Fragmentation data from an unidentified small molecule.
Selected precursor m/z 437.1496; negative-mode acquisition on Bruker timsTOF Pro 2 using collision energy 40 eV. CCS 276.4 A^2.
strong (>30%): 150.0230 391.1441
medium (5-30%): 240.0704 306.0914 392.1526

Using [M+HCOO]-, the arithmetic 437.1496 - 44.9982 gives 392.1514 Da for M.
Candidate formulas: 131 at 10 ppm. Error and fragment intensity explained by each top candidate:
C21H20F4N2O +0.6 ppm, 100%
C18H24N4O4S -1.1 ppm, 100%
C26H20N2O2 -2.8 ppm, 100%
No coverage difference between C18H24N4O4S and C26H20N2O2 was observed; formula = C18H24N4O4S (-1.1 ppm, RDBE 9).
Diagnostic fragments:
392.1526 C18H24N4O4S-, loss of CHO2
391.1441 C18H23N4O4S-, loss of formic acid from the adduct (CH2O2)
306.0914 C14H16N3O3S-, loss of C5H9NO3
240.0704 C11H14NO3S-, loss of C8H11N3O3
150.0230 C4H8NO3S-, loss of C15H17N3O3
Fragment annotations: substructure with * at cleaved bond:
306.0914 *S(=O)(=O)c1ccc(C)c(C(=O)NCCCn2ccnc2)c1
240.0704 *c1cc(S(=O)(=O)N2CCOCC2)ccc1C
150.0230 *S(=O)(=O)N1CCOCC1
Candidate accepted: Cc1ccc(S(=O)(=O)N2CCOCC2)cc1C(=O)NCCCn1ccnc1, C18H24N4O4S.
